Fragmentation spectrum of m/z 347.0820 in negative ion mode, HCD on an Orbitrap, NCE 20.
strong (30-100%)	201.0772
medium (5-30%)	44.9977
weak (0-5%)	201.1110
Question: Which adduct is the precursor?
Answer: [M+HCOO]-
Question: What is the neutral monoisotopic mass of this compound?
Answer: 302.0837
Question: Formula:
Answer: C14H14N4O2S
Question: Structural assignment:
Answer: n1cccc(CNC(=O)CC2CSc3nccc(=O)n32)c1
